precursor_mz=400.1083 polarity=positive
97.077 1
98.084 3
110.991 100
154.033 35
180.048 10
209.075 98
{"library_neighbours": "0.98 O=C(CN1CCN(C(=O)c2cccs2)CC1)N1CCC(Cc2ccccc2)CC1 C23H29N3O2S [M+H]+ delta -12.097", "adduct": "[M+H]+", "neutral_mass": "399.1001", "candidate_formulas": "C26H13N3O2 (+0.6 ppm), C18H17N5O4S (+2.3 ppm), C10H16F3N9O3S (-9.7 ppm); 177 CHNOPSFCl formulas within 10 ppm", "formula": "C18H17N5O4S", "smiles": "O=C(c1cccs1)N1CCN(Cc2nnc(-c3ccc([N+](=O)[O-])cc3)o2)CC1", "instrument": "Bruker timsTOF Pro 2", "collision_energy": "40 eV", "ccs": "202.2"}
